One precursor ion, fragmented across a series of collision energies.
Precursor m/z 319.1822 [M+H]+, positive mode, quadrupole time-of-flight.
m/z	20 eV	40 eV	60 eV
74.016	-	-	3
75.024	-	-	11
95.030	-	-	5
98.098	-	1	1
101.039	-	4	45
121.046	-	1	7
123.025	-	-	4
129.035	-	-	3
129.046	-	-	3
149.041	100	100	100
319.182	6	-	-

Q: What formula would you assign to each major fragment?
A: 149.041 C9H6FO+
Q: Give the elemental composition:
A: C18H23FN2O2
Q: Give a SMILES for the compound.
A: CCC(=O)N1CCC(NCc2cc3cc(F)ccc3o2)C(C)C1
